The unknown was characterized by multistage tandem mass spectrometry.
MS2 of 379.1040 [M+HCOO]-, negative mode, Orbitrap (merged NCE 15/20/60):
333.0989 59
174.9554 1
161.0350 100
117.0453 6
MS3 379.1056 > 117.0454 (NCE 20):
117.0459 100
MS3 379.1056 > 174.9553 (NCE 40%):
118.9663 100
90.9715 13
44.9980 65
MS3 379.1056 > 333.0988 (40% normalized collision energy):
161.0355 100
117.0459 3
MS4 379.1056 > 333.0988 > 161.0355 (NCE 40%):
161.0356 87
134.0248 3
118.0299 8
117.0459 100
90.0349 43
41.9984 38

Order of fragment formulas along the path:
C19H15N4O5- -(C12H10N2O5)-> C7H5N2-
C19H15N4O5- -(CH2O2)-> C18H13N4O3- -(C10H8N2O)-> C8H5N2O2-
FORMULA	C18H14N4O3
SMILES	CC(NC(=O)Nc1ccc2c(c1)C(=O)NC2=O)c1ccc(C#N)cc1
